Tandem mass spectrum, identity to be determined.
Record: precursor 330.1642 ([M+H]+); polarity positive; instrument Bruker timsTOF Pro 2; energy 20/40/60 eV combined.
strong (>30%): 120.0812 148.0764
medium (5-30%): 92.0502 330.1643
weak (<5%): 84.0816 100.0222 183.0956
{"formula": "C18H23N3OS", "name": "1-[2-(4-methyl-1,3-thiazol-2-yl)piperidin-1-yl]-4-(pyridin-2-yl)butan-1-one", "smiles": "Cc1csc(C2CCCCN2C(=O)CCCc2ccccn2)n1"}
